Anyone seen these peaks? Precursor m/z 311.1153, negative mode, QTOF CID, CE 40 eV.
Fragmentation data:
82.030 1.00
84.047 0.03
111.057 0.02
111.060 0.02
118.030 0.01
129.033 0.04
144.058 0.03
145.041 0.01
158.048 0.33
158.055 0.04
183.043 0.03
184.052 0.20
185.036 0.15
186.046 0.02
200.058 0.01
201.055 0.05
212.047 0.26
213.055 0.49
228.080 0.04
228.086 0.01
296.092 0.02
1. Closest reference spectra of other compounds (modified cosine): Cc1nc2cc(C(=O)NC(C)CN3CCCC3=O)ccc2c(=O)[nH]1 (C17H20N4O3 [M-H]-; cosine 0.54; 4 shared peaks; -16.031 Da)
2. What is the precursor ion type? [M-H]-
3. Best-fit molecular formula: C16H16N4O3
4. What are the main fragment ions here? 212.047 C11H6N3O2-, 158.048 C9H6N2O-, 82.030 C4H4NO-
5. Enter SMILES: COc1ccc(-c2n[nH]cc2C(=O)NCc2cc(C)on2)cc1
6. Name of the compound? 3-(4-methoxyphenyl)-N-[(5-methyl-1,2-oxazol-3-yl)methyl]-1H-pyrazole-4-carboxamide
